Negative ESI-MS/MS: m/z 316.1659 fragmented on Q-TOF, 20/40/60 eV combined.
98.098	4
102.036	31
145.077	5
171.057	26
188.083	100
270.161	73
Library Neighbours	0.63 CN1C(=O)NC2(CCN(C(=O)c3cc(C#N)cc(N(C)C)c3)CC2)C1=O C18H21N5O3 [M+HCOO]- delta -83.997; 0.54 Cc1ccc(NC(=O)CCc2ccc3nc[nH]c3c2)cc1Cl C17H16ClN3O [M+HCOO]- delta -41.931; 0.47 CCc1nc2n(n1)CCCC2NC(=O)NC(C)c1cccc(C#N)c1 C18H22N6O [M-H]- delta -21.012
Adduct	[M+HCOO]-
Formula	C16H21N3O
Fragments	270.161 C16H20N3O-; 188.083 C10H10N3O-; 102.036 C7H4N-
Smiles	C(=C)CC(CC)NC(=O)NC(C)c1cccc(C#N)c1
